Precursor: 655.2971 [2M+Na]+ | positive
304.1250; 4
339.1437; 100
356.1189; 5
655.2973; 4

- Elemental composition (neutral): C16H20N4O3
- Instrument: Bruker timsTOF Pro 2
- Which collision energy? 20 eV
- CCS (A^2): 246.5
